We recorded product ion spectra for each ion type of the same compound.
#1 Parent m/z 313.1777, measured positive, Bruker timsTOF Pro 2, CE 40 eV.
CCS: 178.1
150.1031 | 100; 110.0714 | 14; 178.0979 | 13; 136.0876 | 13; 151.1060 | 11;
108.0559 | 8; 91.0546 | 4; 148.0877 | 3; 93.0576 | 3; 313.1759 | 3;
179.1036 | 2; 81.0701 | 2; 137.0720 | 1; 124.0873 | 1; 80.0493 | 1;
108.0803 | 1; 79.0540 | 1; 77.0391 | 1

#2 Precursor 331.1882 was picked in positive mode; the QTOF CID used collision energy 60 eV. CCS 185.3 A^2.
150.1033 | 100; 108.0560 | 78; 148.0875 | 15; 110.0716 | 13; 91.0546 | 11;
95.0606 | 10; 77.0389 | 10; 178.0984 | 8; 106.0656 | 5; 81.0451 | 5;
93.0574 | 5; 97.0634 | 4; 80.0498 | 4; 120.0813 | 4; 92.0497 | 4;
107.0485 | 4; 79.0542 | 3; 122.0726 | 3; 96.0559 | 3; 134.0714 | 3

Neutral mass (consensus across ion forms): 330.1810 from 313.1777 as [M+H-H2O]+; 330.1809 from 331.1882 as [M+H]+
Question: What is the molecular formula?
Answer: C16H22N6O2
Question: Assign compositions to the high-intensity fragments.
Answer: from the [M+H]+ precursor, 150.1033 C8H12N3+; 148.0875 C8H10N3+; 110.0716 C5H8N3+; 108.0560 C5H6N3+; 95.0606 C5H7N2+
Question: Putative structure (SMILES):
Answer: Cn1cc(N2CCCC(n3cc(CC(O)C4CC4)nn3)C2=O)cn1
Question: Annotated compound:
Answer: 3-[4-(2-cyclopropyl-2-hydroxyethyl)-1H-1,2,3-triazol-1-yl]-1-(1-methyl-1H-pyrazol-4-yl)piperidin-2-one
